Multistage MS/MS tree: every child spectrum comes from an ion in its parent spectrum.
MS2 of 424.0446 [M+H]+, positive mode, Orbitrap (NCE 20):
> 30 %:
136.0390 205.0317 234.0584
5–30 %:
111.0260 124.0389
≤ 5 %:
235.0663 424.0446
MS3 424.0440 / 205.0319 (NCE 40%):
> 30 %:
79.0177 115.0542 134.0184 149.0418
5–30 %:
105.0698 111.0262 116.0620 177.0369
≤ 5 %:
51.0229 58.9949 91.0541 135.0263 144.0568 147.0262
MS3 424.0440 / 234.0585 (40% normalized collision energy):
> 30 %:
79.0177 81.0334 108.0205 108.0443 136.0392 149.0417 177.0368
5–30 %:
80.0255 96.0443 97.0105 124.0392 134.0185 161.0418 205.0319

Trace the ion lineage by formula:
C19H19ClNO4S2+, minus C8H10ClNO2S gives C11H9O2S+
C19H19ClNO4S2+, minus C7H7ClO2S gives C12H12NO2S+
Q: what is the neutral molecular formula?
C19H18ClNO4S2
Please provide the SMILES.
O=S(=O)(Cc1ccc(C(=O)NCCc2cccs2)o1)Cc1ccccc1Cl
